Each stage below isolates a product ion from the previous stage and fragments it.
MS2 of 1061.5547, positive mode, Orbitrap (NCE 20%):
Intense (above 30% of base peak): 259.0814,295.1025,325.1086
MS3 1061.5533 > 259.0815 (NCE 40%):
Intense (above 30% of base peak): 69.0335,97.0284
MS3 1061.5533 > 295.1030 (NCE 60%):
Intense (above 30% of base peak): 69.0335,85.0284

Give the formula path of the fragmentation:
C52H85O22+ -(C41H70O15)-> C11H15O7+
C52H85O22+ -(C41H66O13)-> C11H19O9+
Adduct	[M+H]+
Formula	C52H84O22
Np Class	Terpenoids; Triterpenoids; Oleanane triterpenoids
Smiles	CC1(C)CCC2(C(=O)O)C(O)CC3(C)C(=CCC4C5(C)CCC(OC6OC(COC7OCC(O)C(O)C7OC7OCC(O)C(O)C7O)C(O)C(O)C6OC6OC(CO)C(O)C(O)C6O)C(C)(C)C5CCC43C)C2C1
